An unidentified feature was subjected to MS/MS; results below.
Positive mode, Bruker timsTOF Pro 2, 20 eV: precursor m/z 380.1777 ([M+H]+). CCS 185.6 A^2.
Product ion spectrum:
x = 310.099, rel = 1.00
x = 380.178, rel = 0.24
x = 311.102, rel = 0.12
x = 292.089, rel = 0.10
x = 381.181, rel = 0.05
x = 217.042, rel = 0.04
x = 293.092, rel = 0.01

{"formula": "C22H22FN3O2", "groups": "amide; benzene ring; aryl fluoride", "smiles": "CC(C)C(C)N(C(=O)c1nn(-c2ccc(F)cc2)ccc1=O)c1ccccc1"}
